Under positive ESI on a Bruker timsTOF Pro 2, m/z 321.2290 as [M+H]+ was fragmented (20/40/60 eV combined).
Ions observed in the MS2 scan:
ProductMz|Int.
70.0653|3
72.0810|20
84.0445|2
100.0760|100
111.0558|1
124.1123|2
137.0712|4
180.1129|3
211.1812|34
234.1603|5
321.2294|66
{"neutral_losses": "C4H9NO (morpholine) to 234.1603", "formula": "C17H28N4O2", "name": "6-methyl-2-{1-[(3R)-3-[(morpholin-4-yl)methyl]piperidin-1-yl]ethyl}pyrimidin-4-ol", "smiles": "Cc1cc(O)nc(C(C)N2CCCC(CN3CCOCC3)C2)n1"}
